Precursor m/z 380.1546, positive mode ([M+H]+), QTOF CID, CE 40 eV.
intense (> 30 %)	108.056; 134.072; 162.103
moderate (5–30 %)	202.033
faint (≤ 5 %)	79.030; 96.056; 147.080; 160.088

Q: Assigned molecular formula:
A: C20H21N5OS
Q: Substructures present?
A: amide, aniline nitrogen, benzene ring, piperidine, thiazole, pyrimidine
Q: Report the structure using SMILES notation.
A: c1ccccc1Cc1nc(C(=O)NC2CCN(c3ncccn3)CC2)cs1
Q: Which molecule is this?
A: 2-benzyl-N-[1-(pyrimidin-2-yl)piperidin-4-yl]-1,3-thiazole-4-carboxamide
